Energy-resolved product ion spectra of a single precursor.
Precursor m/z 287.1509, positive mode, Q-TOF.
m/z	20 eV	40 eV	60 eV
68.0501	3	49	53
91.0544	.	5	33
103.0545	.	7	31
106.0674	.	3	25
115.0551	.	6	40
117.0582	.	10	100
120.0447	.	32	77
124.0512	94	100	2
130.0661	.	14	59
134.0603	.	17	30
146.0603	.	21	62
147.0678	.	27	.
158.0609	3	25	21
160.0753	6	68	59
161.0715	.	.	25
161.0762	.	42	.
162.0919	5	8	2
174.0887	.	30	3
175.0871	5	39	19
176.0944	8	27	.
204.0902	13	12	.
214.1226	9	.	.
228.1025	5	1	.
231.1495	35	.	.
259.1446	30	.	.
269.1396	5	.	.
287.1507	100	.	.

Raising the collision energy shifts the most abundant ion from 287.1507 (C15H19N4O2+) to 117.0582 (C8H7N+).
1. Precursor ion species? [M+H]+
2. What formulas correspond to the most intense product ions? 160.0753 C10H10NO+; 158.0609 C10H8NO+; 147.0678 C7H7N4+; 146.0603 C9H8NO+; 134.0603 C8H8NO+; 130.0661 C9H8N+; 124.0512 C5H6N3O+; 120.0447 C7H6NO+
3. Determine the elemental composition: C15H18N4O2
4. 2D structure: Cc1c(C(=O)N2CC(C)(C)Oc3ccccc32)nnn1C
5. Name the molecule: 4-(1,5-dimethyl-1H-1,2,3-triazole-4-carbonyl)-2,2-dimethyl-3,4-dihydro-2H-1,4-benzoxazine
